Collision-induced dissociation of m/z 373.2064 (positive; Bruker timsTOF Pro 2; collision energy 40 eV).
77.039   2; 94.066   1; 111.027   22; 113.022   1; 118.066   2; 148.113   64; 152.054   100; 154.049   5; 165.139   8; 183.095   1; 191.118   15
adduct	[M+H]+
neutral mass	372.1984
candidate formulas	C20H28N4OS (+2.0 ppm), C16H34ClFN2O2S (-6.0 ppm), C17H29ClF4N2 (+9.6 ppm); 58 CHNOPSFCl formulas within 10 ppm
formula	C20H28N4OS
precursor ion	C20H29N4OS+
fragments	191.118 C11H15N2O+, 165.139 C10H17N2+, 152.054 C8H10NS+, 148.113 C10H14N+, 111.027 C6H7S+
rdbe	9
smiles	Cc1nc2c(s1)C(N(C)C(=O)NC(c1ncccc1C)C(C)C)CCC2
